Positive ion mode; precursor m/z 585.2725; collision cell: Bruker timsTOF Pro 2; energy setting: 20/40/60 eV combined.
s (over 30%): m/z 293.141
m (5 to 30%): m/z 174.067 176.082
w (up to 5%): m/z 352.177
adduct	[2M+H]+
formula	C17H16N4O
name	1-{1,3-dimethyl-1H-pyrazolo[3,4-b]pyridine-5-carbonyl}-2,3-dihydro-1H-indole
smiles	Cc1nn(C)c2ncc(C(=O)N3CCc4ccccc43)cc12
